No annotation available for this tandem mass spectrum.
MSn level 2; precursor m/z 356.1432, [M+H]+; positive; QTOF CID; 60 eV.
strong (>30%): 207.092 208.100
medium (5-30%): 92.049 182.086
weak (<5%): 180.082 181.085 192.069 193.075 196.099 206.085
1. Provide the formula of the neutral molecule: C19H21N3O2S
2. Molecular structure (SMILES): Cc1ccn2cc(-c3ccc(S(=O)(=O)N4CCCCC4)cc3)nc2c1
